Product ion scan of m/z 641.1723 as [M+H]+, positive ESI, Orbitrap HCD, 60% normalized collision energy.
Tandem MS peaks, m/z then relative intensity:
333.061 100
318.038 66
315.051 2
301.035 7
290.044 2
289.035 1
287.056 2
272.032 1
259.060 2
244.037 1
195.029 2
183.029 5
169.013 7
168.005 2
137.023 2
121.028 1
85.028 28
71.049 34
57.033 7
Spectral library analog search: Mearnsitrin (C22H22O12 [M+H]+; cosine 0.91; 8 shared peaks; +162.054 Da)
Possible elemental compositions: C37H23F3N6S (-1.1 ppm), C28H32O17 (+1.7 ppm), C21H33ClN8O11S (-4.3 ppm); 570 CHNOPSFCl formulas within 5 ppm
Which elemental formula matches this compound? C28H32O17
Lost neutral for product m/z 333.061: C12H20O9
SMILES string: o1c(-c2ccc(O)c(O)c2)c(OC2OC(C)C(O)C(O)C2O)c(=O)c2c(O)cc(OC)c(OC3OC(CO)C(O)C(O)C3O)c12
